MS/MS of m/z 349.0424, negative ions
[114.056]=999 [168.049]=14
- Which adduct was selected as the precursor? [M-H]-
- Give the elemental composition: C16H15ClN2O3S
- Label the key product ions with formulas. 114.056 C5H8NO2-
- What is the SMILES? O=C(O)C1CCCN1C(=O)Cc1csc(-c2ccccc2Cl)n1
- Instrument: Bruker timsTOF Pro 2
- Collision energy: 40 eV
- Collision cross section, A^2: 186.1
